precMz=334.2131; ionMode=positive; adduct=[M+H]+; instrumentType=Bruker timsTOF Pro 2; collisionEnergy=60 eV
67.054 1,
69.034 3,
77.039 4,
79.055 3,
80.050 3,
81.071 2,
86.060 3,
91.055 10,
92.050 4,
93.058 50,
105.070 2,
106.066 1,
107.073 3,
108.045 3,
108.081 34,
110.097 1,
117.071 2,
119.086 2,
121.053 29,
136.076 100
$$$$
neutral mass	333.2052
precursor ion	C18H28N3O3+
formula	C18H27N3O3
rdbe	7
smiles	CCc1c(C(=O)N2CCC(C3CCC(C(N)=O)O3)CC2)ccn1C
